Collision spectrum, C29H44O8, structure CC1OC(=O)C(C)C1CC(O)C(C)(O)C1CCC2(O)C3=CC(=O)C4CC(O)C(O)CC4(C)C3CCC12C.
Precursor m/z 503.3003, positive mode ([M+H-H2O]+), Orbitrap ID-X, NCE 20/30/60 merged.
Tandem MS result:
intense (above 30% of base peak): 283.1693 [C19H23O2+] / 301.1799 [C19H25O3+] / 485.2898 [C29H41O6+]. moderate (5-30%): 93.0695 [C7H9+] / 109.0642 [C7H9O+] / 111.0800 [C7H11O+] / 145.1008 [C11H13+] / 157.0854 [C8H13O3+] / 225.1268 [C16H17O+] / 329.2111 [C21H29O3+] / 467.2780 [C29H39O5+] / 503.3005 [C29H43O7+].
